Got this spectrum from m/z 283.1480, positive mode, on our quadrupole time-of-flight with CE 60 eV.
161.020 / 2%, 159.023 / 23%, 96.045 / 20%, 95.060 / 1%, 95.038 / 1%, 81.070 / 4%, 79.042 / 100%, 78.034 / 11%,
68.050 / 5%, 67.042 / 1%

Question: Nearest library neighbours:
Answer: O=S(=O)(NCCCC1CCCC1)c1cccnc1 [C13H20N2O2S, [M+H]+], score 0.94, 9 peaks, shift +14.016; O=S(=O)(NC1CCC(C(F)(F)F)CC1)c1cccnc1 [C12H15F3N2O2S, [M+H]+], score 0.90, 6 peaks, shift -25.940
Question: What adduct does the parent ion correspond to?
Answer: [M+H]+
Question: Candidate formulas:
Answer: C7H22N8S2 (-0.6 ppm), C14H22N2O2S (+1.9 ppm), C12H24FO4P (+3.9 ppm), C7H19FN8OS (+7.3 ppm); 21 CHNOPSFCl formulas within 10 ppm
Question: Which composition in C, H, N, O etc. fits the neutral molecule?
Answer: C14H22N2O2S
Question: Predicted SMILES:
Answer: O=S(=O)(NCC1CCCCCCC1)c1cccnc1
